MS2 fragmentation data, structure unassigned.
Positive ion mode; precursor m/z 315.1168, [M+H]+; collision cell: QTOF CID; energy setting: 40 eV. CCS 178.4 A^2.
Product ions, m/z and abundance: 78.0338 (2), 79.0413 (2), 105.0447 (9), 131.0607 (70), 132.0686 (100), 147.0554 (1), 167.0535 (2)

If [M+H]+ is correct, the neutral compound is 315.1168 - 1.0073 = 314.1095 Da.
Of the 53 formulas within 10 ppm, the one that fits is C17H18N2O2S (+2.0 ppm, RDBE 10).
Fragment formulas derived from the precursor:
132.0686 C8H8N2+, loss of C9H11O2S
131.0607 C8H7N2+, loss of C9H12O2S
Our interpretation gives 2-{[4-(propan-2-yl)benzenesulfonyl]methyl}imidazo[1,2-a]pyridine (C17H18N2O2S): c1cc(S(=O)(=O)Cc2cn3ccccc3n2)ccc1C(C)C
Other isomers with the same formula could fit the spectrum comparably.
